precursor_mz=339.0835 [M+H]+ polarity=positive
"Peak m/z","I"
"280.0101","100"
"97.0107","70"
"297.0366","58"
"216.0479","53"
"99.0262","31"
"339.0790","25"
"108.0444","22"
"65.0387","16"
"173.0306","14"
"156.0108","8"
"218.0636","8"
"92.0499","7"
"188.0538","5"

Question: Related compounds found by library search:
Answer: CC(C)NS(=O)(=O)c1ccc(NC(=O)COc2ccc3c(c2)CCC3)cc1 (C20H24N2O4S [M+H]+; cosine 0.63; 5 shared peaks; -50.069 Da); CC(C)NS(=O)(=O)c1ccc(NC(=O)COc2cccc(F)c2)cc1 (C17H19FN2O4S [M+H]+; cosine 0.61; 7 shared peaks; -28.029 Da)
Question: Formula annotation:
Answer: C15H18N2O3S2
Question: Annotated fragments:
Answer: 297.0366 C12H13N2O3S2+, 280.0101 C12H10NO3S2+, 218.0636 C12H12NOS+, 216.0479 C12H10NOS+, 156.0108 C6H6NO2S+, 99.0262 C5H7S+, 97.0107 C5H5S+, 92.0499 C6H6N+
Question: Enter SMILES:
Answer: CC(C)NS(=O)(=O)c1ccc(NC(=O)Cc2cccs2)cc1
Question: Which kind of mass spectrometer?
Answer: Orbitrap ID-X
Question: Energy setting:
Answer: merged NCE 20/30/60
